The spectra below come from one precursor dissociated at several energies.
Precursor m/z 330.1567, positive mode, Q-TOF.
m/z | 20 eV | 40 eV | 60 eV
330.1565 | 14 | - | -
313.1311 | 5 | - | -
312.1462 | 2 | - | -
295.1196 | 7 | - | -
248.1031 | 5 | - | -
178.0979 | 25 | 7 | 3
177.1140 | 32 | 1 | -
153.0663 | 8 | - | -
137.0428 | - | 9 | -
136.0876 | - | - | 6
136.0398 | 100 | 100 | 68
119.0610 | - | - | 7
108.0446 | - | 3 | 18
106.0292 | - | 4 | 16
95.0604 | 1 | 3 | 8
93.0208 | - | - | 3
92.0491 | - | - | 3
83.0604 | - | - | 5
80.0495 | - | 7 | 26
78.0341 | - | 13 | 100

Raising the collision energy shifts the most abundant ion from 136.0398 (C7H6NO2+) to 78.0341 (C5H4N+).
Adduct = [M+H]+
Fragments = 178.0979 C9H12N3O+, 177.1140 C9H13N4+, 136.0398 C7H6NO2+, 108.0446 C6H6NO+, 106.0292 C6H4NO+, 80.0495 C5H6N+, 78.0341 C5H4N+
Formula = C16H19N5O3
Name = 2-methoxy-N-[(2R,3R)-2-(1-methyl-1H-pyrazol-5-yl)-6-oxopiperidin-3-yl]pyridine-3-carboxamide
Smiles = COc1ncccc1C(=O)NC1CCC(=O)NC1c1ccnn1C
